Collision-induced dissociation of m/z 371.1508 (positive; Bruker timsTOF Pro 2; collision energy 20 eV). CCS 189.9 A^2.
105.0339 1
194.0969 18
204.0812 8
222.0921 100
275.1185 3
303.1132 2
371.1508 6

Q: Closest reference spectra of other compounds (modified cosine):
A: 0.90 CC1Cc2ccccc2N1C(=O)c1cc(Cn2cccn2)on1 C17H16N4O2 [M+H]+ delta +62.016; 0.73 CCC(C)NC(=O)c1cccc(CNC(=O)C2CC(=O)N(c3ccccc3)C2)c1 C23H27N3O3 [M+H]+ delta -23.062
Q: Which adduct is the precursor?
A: [M+H]+
Q: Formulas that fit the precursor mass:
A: C22H18N4O2 (+1.5 ppm), C13H27ClN4O4S (-1.7 ppm), C16H26ClF3N2S (-6.0 ppm), C20H28Cl2O2 (-8.4 ppm); 91 CHNOPSFCl formulas within 10 ppm
Q: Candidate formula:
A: C22H18N4O2
Q: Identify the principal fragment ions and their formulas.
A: 222.0921 C15H12NO+, 204.0812 C15H10N+, 194.0969 C14H12N+
Q: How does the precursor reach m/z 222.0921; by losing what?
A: C7H7N3O
Q: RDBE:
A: 16
Q: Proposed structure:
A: O=C(c1cc(Cn2cccn2)on1)N1CC(c2ccccc2)c2ccccc21
